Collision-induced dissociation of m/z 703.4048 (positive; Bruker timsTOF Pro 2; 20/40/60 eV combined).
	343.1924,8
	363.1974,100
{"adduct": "[2M+Na]+", "neutral_mass": "340.2075", "formula": "C17H26F2N4O"}
